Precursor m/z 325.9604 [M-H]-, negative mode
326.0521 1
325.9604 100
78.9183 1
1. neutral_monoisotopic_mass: 326.9677
2. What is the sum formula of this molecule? C11H10BrN3O2S
3. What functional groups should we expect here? aniline nitrogen; sulfonamide; benzene ring; pyridine; aryl bromide
4. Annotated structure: NS(=O)(=O)c1cnccc1Nc1cccc(Br)c1
5. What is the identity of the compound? 4-(3-bromoanilino)-3-pyridinesulfonamide
6. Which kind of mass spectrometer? Orbitrap ID-X
7. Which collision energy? NCE 20
